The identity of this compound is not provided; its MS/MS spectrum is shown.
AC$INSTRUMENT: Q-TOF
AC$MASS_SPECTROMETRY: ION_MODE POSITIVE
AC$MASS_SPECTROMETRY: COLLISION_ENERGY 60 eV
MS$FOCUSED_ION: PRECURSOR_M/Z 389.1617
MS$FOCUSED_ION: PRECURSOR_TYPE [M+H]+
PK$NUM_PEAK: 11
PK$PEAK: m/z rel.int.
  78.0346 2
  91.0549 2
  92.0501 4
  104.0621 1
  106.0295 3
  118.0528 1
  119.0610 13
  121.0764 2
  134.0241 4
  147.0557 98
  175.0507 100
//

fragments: 175.0507 C9H7N2O2+; 147.0557 C8H7N2O+; 119.0610 C7H7N2+; 106.0295 C6H4NO+; 92.0501 C6H6N+
formula: C22H20N4O3
rdbe: 15
smiles: Cn1cc(C(=O)NCc2ccc(Cn3ccccc3=O)cc2)c(-c2ccoc2)n1
